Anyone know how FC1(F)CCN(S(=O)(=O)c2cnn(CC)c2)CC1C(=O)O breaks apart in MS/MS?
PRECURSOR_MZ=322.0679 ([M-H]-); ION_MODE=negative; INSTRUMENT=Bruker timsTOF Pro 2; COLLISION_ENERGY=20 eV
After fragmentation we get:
322.069 9 C11H14F2N3O4S-
278.078 53 C10H14F2N3O2S-
258.072 100 C10H13FN3O2S-
238.066 75 C10H12N3O2S-
159.023 5 C5H7N2O2S-
CCS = 160.0
